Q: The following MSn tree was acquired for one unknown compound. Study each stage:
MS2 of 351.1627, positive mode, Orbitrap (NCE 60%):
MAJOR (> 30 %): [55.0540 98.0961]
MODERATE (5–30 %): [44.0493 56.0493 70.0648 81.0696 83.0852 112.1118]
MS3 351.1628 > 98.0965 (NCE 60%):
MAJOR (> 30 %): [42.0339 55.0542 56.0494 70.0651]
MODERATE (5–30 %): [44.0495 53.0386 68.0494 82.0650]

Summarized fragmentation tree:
C17H21F2N4O2+ -(C11H9F2N3O2)-> C6H12N+
Precursor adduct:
[M+H]+
Deduce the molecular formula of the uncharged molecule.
C17H20F2N4O2
Write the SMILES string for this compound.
CC1CCCCN1C(=O)Cn1cc(COc2cc(F)cc(F)c2)nn1
